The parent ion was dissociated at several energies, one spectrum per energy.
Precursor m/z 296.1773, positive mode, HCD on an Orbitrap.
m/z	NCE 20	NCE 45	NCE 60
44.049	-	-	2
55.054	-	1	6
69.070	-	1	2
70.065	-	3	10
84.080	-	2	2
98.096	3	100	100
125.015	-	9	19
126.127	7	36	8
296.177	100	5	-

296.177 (C17H27ClNO+) is most intense at low collision energy but is overtaken by 98.096 (C6H12N+) at high collision energy.
ADDUCT	[M+H]+
FORMULA	C17H26ClNO
SMILES	Clc1ccc(CCCOCCCN2CCCCC2)cc1
NAME	Pitolisant
